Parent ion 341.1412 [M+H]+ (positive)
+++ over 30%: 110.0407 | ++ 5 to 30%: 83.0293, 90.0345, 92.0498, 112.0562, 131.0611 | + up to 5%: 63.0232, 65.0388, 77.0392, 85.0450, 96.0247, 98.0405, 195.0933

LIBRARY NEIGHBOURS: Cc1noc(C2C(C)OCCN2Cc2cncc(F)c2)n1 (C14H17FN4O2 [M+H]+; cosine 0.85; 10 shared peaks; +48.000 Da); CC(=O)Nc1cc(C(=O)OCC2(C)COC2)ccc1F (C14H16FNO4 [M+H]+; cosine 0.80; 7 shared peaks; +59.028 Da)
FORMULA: C18H17FN4O2
PRECURSOR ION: C18H18FN4O2+
FRAGMENTS: 112.0562 C6H7FN+, 110.0407 C6H5FN+, 92.0498 C6H6N+
NAME: 4-[(5-fluoropyridin-3-yl)methyl]-3-(3-phenyl-1,2,4-oxadiazol-5-yl)morpholine
SMILES: Fc1cncc(CN2CCOCC2c2nc(-c3ccccc3)no2)c1
INSTRUMENT: Bruker timsTOF Pro 2
COLLISION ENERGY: 60 eV
CCS: 172.9
